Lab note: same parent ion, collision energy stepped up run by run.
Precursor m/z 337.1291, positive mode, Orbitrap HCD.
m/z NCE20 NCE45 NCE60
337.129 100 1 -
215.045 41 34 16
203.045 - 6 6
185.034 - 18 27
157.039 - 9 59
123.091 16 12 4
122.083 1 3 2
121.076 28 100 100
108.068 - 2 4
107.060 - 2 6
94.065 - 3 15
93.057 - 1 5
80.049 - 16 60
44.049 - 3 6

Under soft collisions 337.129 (C18H17N4O3+) leads; under hard collisions 121.076 (C7H9N2+) leads.
ADDUCT: [M+H]+
FRAGMENTS: 215.045 C11H7N2O3+; 185.034 C10H5N2O2+; 157.039 C9H5N2O+; 123.091 C7H11N2+; 121.076 C7H9N2+; 94.065 C6H8N+; 80.049 C5H6N+
FORMULA: C18H16N4O3
SMILES: c1(-c2ccc3c(c2)OCO3)[nH]ncc1C(=O)N(C)Cc1ccncc1
